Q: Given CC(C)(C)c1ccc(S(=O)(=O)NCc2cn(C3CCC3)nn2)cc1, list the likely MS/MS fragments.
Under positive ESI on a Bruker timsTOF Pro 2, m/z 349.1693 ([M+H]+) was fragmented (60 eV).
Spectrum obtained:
  91.0552  1.000
  77.0398  0.940 <C6H5+>
  105.0711  0.834
  79.0554  0.821 <C6H7+>
  93.0582  0.692
  70.0663  0.687
  108.0816  0.603
  133.1018  0.326 <C10H13+>
  118.0783  0.319 <C9H10+>
  117.0705  0.315 <C9H9+>
  106.0660  0.272
  138.0142  0.245
  166.0458  0.212
  80.0506  0.204
  115.0552  0.147 <C9H7+>
  131.0862  0.124 <C10H11+>
Ion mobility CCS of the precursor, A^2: 193.9
